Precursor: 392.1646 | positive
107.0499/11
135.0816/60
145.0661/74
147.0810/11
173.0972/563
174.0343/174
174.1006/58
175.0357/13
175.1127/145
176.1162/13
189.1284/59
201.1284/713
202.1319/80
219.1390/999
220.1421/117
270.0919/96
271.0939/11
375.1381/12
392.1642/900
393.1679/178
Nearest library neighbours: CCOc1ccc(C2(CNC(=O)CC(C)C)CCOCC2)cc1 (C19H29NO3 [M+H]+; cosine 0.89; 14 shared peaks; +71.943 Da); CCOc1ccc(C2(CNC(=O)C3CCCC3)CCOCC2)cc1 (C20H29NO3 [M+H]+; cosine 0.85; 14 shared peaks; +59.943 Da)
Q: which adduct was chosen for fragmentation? [M+H]+
What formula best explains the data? C19H25N3O4S
Which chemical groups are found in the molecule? sulfonamide, benzene ring, pyridine
Structure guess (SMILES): CCOc1ccc(C2(CNc3ncccc3S(N)(=O)=O)CCOCC2)cc1
Q: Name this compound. 2-({[4-(4-ethoxyphenyl)oxan-4-yl]methyl}amino)pyridine-3-sulfonamide
Which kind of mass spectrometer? Bruker timsTOF Pro 2
CE: 20 eV
Collision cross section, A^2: 190.6
